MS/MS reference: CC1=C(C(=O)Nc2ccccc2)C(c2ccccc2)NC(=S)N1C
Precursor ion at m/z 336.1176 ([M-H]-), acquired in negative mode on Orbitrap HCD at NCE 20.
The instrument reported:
HIGH (above 30% of base peak)	57.975 [CNS-], 217.080 [C12H13N2S-], 336.117 [C19H18N3OS-]
MID (5-30%)	243.059 [C13H11N2OS-], 245.062 [C12H11N3OS-], 263.118 [C17H15N2O-], 302.129, 319.090 [C19H15N2OS-]
LOW (below 5%)	92.050 [C6H6N-], 144.045 [C9H6NO-], 160.076 [C10H10NO-], 277.134 [C18H17N2O-]
